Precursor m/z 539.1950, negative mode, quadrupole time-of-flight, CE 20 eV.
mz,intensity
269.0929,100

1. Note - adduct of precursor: [2M-H]-
2. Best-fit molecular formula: C15H14N2O3
3. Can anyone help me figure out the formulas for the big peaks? 269.0929 C15H13N2O3-
